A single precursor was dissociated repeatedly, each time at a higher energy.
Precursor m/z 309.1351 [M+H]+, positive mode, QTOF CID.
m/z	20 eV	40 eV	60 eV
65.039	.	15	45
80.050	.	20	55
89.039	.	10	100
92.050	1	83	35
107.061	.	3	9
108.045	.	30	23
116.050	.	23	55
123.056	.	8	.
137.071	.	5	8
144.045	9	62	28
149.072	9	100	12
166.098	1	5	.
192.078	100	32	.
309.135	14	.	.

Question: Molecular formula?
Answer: C17H16N4O2
Question: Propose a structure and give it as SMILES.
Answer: Cn1cnc2c(c1=O)CCN(C(=O)c1cc3ccccc3[nH]1)C2
